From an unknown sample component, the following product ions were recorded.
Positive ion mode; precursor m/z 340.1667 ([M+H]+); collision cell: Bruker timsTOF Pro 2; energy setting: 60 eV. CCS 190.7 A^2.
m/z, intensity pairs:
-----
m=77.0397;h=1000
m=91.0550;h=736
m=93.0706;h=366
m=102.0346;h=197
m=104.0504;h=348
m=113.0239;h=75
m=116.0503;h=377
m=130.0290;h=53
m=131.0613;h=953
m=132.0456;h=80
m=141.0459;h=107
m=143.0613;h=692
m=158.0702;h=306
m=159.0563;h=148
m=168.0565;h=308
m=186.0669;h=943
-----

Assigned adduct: [M+H]+. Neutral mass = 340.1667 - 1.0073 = 339.1594 Da.
For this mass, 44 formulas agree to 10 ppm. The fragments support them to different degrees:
C12H21N9OS +1.3 ppm, 90%
C19H21N3O3 +3.3 ppm, 100%
C17H18FN7 -4.0 ppm, 91%
The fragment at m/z 132.0456 argues against C17H18FN7, since only C19H21N3O3 gives a fit, namely C8H6NO+.
Fragments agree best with C19H21N3O3, which has 11 rings plus double bonds and a +3.3 ppm error.
With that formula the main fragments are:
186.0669 C10H8N3O+, loss of C9H14O2
168.0565 C10H6N3+, loss of C9H16O3
143.0613 C9H7N2+, loss of C10H15NO3
141.0459 C9H5N2+, loss of C10H17NO3
132.0456 C8H6NO+, loss of C11H16N2O2
116.0503 C8H6N+, loss of C11H16N2O3
93.0706 C7H9+, loss of C12H13N3O3
91.0550 C7H7+, loss of C12H15N3O3
77.0397 C6H5+, loss of C13H17N3O3; phenyl
Fragment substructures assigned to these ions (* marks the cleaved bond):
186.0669 *C(=O)Nc1cnn(-c2ccccc2)c1
143.0613 *c1cnn(-c2ccccc2)c1
141.0459 *c1cnn(-c2ccccc2)c1
93.0706 *C1(*)CC2(CCC2)C1
Record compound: methyl 2-[(1-phenyl-1H-pyrazol-4-yl)carbamoyl]spiro[3.3]heptane-2-carboxylate [C19H21N3O3] COC(=O)C1(C(=O)Nc2cnn(-c3ccccc3)c2)CC2(CCC2)C1
